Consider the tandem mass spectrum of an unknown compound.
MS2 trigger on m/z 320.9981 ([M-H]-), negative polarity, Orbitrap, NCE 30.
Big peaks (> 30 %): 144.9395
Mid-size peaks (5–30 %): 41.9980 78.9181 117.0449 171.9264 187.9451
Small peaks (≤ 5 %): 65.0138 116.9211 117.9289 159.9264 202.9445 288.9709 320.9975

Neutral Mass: 322.0065
Precursor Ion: C12H10BrN4O2-
Fragments: 187.9451 C4H3BrN3O-; 144.9395 C3H2BrN2-; 117.0449 C7H5N2-; 78.9181 Br-; 41.9980 CNO-
Diagnostic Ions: 78.9181 = bromide; 41.9980 = cyanate
Formula: C12H11BrN4O2
Rdbe: 9
Groups: amide; methoxy; benzene ring; pyrazole; aryl bromide
Smiles: COc1ccccc1C=NNC(=O)c1[nH]ncc1Br
